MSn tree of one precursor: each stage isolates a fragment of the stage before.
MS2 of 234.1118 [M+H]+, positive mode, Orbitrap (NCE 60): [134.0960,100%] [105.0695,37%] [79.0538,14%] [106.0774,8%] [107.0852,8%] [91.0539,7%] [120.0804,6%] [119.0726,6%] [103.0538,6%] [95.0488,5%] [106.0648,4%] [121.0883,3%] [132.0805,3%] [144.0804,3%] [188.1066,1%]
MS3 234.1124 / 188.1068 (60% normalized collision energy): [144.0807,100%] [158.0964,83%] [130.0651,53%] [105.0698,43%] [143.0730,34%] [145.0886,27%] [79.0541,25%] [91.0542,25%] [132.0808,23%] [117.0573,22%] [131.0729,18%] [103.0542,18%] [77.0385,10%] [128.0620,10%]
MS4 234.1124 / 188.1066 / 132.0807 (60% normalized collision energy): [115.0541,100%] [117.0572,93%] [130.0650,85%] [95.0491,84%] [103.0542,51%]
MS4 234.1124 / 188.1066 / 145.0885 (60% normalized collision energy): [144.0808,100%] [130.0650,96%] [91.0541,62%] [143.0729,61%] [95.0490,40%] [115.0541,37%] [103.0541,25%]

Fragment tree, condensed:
C13H16NO3+, minus CH2O2 gives C12H14NO+, minus C3H4O gives C9H10N+
C13H16NO3+, minus CH2O2 gives C12H14NO+, minus C2H3O gives C10H11N+
FORMULA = C13H15NO3
SMILES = Cc1cccc(N2CC(C(=O)O)CC2=O)c1C
